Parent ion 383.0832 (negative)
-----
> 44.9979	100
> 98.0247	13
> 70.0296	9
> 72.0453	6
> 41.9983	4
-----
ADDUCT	[M+HCOO]-
NEUTRAL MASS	338.0856
FORMULA	C16H19ClN2O2S
DIAGNOSTIC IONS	41.9983 = cyanate
SMILES	CC(O)(CNC(=O)NCc1ccc(Cl)cc1)Cc1ccsc1
INSTRUMENT	Orbitrap ID-X
COLLISION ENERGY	NCE 60
